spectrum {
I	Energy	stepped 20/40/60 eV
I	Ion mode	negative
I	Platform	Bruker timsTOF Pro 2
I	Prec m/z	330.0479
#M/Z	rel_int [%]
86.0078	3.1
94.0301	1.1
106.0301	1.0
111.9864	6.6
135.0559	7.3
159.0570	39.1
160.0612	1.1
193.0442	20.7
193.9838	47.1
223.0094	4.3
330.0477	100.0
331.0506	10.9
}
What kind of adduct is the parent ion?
[M-H]-
Formula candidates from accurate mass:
C10H13ClF3N3O4 (+1.5 ppm), C16H14ClN3OS (+1.7 ppm), C12H14ClN3O6 (-5.8 ppm), C8H10ClF4N7O (-6.0 ppm), C8H13Cl2F2N7O (+7.6 ppm); 84 CHNOPSFCl formulas within 10 ppm
Determine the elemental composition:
C16H14ClN3OS
Assign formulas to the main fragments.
223.0094 C10H8ClN2S-; 193.9838 C9H5ClNS-; 193.0442 C9H9N2OS-; 135.0559 C7H7N2O-; 86.0078 C3H4NS-
What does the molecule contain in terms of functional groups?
amide; nitrile; benzene ring; thiazole; aryl chloride
Proposed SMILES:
N#CC1(CC(=O)NCc2cnc(-c3ccc(Cl)cc3)s2)CC1
